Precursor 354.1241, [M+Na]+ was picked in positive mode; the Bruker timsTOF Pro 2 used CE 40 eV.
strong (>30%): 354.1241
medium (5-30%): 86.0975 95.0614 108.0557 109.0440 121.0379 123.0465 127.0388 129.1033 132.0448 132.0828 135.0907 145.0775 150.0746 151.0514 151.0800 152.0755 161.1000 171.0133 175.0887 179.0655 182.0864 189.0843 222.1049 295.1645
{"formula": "C17H21N3O2S", "groups": "amide; tertiary amine; benzene ring; piperidine; thiophene", "name": "N-{1-[(methylcarbamoyl)methyl]piperidin-4-yl}-1-benzothiophene-3-carboxamide", "smiles": "N1(CC(=O)NC)CCC(NC(=O)c2csc3ccccc23)CC1"}
